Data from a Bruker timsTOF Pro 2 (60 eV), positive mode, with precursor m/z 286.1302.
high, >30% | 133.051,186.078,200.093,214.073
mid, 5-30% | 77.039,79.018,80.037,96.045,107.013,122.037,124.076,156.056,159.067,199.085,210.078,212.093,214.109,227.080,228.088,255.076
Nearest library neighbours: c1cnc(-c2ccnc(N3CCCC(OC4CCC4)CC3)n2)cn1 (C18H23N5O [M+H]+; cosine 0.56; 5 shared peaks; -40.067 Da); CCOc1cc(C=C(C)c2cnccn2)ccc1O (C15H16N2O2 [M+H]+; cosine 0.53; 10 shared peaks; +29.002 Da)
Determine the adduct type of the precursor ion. [M+H]+
Composition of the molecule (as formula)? C14H15N5O2
Write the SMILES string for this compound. COc1cc(Nc2ncnc3c2cnn3C)cc(OC)c1
Known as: N-(3,5-dimethoxyphenyl)-1-methyl-1H-pyrazolo[3,4-d]pyrimidin-4-amine
